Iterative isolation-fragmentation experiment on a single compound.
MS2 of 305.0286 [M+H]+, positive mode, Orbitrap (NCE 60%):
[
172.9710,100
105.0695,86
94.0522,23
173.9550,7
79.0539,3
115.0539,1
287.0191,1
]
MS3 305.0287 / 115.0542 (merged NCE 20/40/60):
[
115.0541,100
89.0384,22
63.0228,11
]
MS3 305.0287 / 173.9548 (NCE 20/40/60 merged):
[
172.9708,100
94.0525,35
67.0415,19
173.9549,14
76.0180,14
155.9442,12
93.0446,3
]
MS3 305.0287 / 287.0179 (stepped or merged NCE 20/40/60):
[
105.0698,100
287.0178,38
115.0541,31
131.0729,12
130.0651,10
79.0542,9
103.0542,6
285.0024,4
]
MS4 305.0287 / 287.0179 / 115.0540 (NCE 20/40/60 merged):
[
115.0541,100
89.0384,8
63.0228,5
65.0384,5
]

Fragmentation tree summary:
C14H14BrN2O+, minus C5H7BrN2O gives C9H7+
C14H14BrN2O+, minus H2O gives C14H12BrN2+, minus C5H5BrN2 gives C9H7+
FORMULA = C14H13BrN2O
SMILES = N(C(=O)Cc1ccccc1C)c1ccc(Br)cn1
